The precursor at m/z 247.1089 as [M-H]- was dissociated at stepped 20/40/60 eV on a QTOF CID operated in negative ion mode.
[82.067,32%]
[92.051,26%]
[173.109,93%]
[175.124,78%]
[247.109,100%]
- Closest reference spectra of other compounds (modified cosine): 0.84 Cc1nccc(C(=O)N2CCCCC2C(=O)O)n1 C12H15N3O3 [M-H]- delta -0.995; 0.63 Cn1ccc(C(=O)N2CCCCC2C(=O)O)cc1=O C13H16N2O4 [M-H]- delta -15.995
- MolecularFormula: C13H16N2O3
- What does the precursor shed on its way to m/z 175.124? C2O3
- Molecular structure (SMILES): c1ccc(C(=O)N2CCCCC2C(=O)O)nc1C
